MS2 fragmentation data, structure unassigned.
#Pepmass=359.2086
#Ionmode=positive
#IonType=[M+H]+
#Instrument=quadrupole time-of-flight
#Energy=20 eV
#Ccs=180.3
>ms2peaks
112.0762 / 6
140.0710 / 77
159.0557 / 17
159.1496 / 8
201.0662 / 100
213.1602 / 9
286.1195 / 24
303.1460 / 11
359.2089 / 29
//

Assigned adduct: [M+H]+. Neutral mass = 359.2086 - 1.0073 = 358.2013 Da.
Candidates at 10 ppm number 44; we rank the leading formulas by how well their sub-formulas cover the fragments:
C19H26N4O3 +2.3 ppm, 100%
C10H28FN8O3P +2.0 ppm, 59%
C16H30ClF3N2O +4.0 ppm, 57%
C12H31FN6OS2 +7.9 ppm, 43%
Taking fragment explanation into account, C19H26N4O3 ranks highest (+2.3 ppm; RDBE 9).
Major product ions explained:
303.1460 C15H19N4O3+, loss of butene (C4H8)
286.1195 C15H16N3O3+, loss of C4H11N
201.0662 C11H9N2O2+, loss of C8H18N2O
159.0557 C9H7N2O+, loss of C10H20N2O2
140.0710 C7H10NO2+, loss of C12H17N3O
Fragments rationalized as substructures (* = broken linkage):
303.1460 *NC(=O)CN(CC)C(=O)CCn1ncc(=O)c2ccccc21
286.1195 *C(=O)CN(CC)C(=O)CCn1ncc(=O)c2ccccc21
201.0662 *C(=O)CCn1ncc(=O)c2ccccc21
159.0557 *Cn1ncc(=O)c2ccccc21
Verdict: CCN(CC(=O)NC(C)(C)C)C(=O)CCn1ncc(=O)c2ccccc21 (formula C19H26N4O3).
